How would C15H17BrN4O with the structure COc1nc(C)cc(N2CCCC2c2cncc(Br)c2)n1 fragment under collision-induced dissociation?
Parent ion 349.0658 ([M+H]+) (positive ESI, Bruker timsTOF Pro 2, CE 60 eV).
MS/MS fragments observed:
81.045 (26)
96.069 (29)
123.056 (40)
124.063 (41)
130.065 (100)
138.067 (43)
194.968 (52)
207.976 (32)
Collision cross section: 171.9
